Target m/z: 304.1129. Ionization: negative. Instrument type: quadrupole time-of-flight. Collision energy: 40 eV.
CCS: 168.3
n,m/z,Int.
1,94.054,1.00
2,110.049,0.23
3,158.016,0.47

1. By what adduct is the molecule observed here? [M-H]-
2. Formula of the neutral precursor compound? C15H19N3O2S
3. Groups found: aniline nitrogen; sulfonamide; benzene ring; pyrazole
4. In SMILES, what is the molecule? C1CCN(S(=O)(=O)c2c(C)n[nH]c2C)c2ccc(C)cc21
